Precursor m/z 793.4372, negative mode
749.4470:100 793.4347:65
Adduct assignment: [M-H]-. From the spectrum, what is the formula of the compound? C42H66O14. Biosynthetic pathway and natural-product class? Terpenoids > Triterpenoids > Ursane and Taraxastane triterpenoids. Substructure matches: carboxylic acid, alcohol, glycoside. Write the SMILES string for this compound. CC1CCC2(C(=O)O)CCC3(C(=O)O)C(=CCC4C5(C)CCC(OC6OC(C)C(OC7OC(CO)C(O)C(O)C7O)C(O)C6O)C(C)(C)C5CCC43C)C2C1C. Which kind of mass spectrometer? Orbitrap ID-X. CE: NCE 20%.
